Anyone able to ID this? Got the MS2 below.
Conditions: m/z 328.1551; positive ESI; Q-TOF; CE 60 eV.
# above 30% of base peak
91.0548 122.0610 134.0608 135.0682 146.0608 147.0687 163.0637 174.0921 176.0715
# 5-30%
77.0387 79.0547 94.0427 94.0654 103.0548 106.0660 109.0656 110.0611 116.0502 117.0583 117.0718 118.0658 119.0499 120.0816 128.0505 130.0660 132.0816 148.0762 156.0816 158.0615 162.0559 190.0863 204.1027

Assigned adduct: [M+H]+. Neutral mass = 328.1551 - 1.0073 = 327.1478 Da.
My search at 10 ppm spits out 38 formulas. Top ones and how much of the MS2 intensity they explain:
C19H21NO4 +2.3 ppm, 99%
C13H22N5O3P +5.5 ppm, 100%
C12H18FN7O3 +7.1 ppm, 100%
C14H19F2N5O2 -8.7 ppm, 100%
C17H20F3NO2 +9.8 ppm, 100%
Parsimony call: C19H21NO4 (+2.3 ppm, RDBE 10) beats C13H22N5O3P, which covers the fragments equally but needs more heteroatom kinds.
Reading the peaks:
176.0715 C10H10NO2+, loss of C9H12O2
174.0921 C11H12NO+, loss of C8H10O3
163.0637 C9H9NO2+, loss of C10H13O2
135.0682 C8H9NO+, loss of C11H13O3
134.0608 C8H8NO+, loss of C11H14O3
122.0610 C7H8NO+, loss of C12H14O3
91.0548 C7H7+, loss of C12H15NO4; benzyl/tropylium
Structural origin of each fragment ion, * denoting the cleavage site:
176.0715 *COc1ccc2c(c1)CCC(=O)N2
163.0637 *Oc1ccc2c(c1)CCC(=O)N2
91.0548 *c1ccccc1C
It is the C19H21NO4 compound drawn as c1cccc(C)c1OCC(O)COc1ccc2c(c1)CCC(=O)N2.
